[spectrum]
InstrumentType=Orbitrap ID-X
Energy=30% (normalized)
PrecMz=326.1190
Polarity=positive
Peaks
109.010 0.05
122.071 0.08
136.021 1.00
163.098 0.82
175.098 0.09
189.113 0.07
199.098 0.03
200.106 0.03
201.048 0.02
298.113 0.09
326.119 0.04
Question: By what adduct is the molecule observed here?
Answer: [M+H]+
Question: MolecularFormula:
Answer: C15H15N7S
Question: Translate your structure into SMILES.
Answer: Cc1cc(NCc2cn(-c3cccs3)nn2)n2nc(C)cc2n1
